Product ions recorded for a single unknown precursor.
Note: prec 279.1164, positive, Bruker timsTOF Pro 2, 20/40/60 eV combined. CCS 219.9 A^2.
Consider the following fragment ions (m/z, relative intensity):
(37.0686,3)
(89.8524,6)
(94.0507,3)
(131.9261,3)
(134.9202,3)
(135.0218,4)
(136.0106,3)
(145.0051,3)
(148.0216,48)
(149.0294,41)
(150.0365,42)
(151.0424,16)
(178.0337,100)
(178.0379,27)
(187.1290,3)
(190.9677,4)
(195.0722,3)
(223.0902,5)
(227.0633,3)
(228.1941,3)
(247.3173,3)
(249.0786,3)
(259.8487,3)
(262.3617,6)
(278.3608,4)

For [M+H]+ the neutral molecule weighs 279.1164 - 1.0073 = 278.1091.
Accurate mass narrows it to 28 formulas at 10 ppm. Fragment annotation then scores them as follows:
C14H18N2O2S +0.8 ppm, 72%
C11H16F2N2O4 +4.7 ppm, 51%
C7H15FN8OS +6.4 ppm, 51%
Final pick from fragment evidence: C14H18N2O2S, at +0.8 ppm, RDBE 7.
Given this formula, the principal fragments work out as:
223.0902 C11H15N2OS+, loss of C3H4O
178.0337 C9H8NOS+, loss of C5H11NO
150.0365 C8H8NS+, loss of C6H11NO2
149.0294 C8H7NS+, loss of C6H12NO2
148.0216 C8H6NS+, loss of C6H13NO2
Matched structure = 6-({[1-(hydroxymethyl)cyclobutyl]amino}methyl)-3-methyl-2,3-dihydro-1,3-benzothiazol-2-one, C14H18N2O2S, Cn1c(=O)sc2cc(CNC3(CO)CCC3)ccc21
